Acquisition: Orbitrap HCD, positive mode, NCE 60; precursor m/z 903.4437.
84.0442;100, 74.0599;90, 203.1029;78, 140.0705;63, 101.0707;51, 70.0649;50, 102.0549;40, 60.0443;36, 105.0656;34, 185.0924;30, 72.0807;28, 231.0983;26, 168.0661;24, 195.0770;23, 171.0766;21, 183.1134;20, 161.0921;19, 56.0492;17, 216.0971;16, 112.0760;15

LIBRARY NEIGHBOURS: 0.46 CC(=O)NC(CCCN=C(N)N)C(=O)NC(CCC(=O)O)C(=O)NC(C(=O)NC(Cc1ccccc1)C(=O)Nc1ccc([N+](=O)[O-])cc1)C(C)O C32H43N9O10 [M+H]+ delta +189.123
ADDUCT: [M+H]+
NEUTRAL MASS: 902.4345
FORMULA: C37H62N10O16
PRECURSOR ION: C37H63N10O16+
DIAGNOSTIC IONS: 72.0807 = valine immonium, 70.0649 = pyrrolinium (proline/pyrrolidine immonium)
NAME: Rhodopsin Epitope Tag
SMILES: CC(NC(=O)C1CCCN1C(=O)C(C)NC(=O)C(NC(=O)C(CCC(N)=O)NC(=O)C(CO)NC(=O)C(NC(=O)C(CCC(=O)O)NC(=O)C(N)C(C)O)C(C)O)C(C)C)C(=O)O
